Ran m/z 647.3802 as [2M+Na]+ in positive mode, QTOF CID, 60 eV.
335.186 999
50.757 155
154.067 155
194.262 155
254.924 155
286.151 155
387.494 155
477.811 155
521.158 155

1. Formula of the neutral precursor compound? C18H24N4O
2. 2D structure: CCC1CN(c2ccccc2)CCN1C(=O)c1nc(C)[nH]c1C
